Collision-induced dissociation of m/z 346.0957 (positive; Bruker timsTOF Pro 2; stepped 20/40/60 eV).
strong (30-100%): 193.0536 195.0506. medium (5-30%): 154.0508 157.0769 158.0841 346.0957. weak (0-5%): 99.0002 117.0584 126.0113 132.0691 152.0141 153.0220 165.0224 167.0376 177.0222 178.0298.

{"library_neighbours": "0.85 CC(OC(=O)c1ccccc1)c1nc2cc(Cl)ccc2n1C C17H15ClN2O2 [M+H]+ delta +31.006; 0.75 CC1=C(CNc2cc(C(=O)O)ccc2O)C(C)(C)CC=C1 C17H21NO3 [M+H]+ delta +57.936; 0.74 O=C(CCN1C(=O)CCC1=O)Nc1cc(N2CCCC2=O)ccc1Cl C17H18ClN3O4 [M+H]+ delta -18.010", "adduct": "[M+H]+", "candidate_formulas": "C17H16ClN3O3 (+1.2 ppm), C14H23Cl2F2NS (-3.5 ppm), C23H11N3O (-5.2 ppm), C8H21ClN7O2PS (-5.6 ppm); 84 CHNOPSFCl formulas within 10 ppm", "formula": "C17H16ClN3O3", "fragments": "193.0536 C10H10ClN2+, 157.0769 C10H9N2+, 154.0508 C7H8NO3+", "smiles": "Cn1ccc(C(=O)OC(C)c2nc3cc(Cl)ccc3n2C)cc1=O", "name": "1-(5-chloro-1-methyl-1H-1,3-benzodiazol-2-yl)ethyl 1-methyl-2-oxo-1,2-dihydropyridine-4-carboxylate"}
